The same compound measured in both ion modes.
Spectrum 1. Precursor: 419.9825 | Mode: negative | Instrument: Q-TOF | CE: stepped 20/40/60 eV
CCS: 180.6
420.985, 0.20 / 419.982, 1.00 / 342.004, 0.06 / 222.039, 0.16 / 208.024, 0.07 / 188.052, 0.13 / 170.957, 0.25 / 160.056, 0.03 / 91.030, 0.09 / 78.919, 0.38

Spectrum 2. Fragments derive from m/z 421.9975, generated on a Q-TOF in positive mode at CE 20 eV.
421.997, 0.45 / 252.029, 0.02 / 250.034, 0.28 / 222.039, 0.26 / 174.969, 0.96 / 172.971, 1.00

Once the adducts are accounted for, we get 420.9898 from 419.9825 as [M-H]-, 420.9902 from 421.9975 as [M+H]+.
1. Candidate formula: C17H13BrFN3O2S
2. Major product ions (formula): from the [M+H]+ precursor, 250.034 C12H9FNO2S+, 222.039 C11H9FNOS+
3. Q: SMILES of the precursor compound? Cc1sc(=O)n(CC(=O)Nc2ccncc2Br)c1-c1ccc(F)cc1
